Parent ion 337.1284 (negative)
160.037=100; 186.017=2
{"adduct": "[M-H]-", "candidate_formulas": "C16H17F3N4O (+0.7 ppm), C17H22O7 (-2.6 ppm), C12H24FN4O2PS (+4.5 ppm), C15H21F3O5 (+4.6 ppm), C15H27FO3S2 (-8.5 ppm); 60 CHNOPSFCl formulas within 10 ppm", "formula": "C16H17F3N4O", "precursor_ion": "C16H16F3N4O-", "smiles": "Cn1nc2c(c1NC(=O)Cc1cccc(C(F)(F)F)n1)CCCC2", "instrument": "Bruker timsTOF Pro 2", "collision_energy": "40 eV", "ccs": "182.0"}
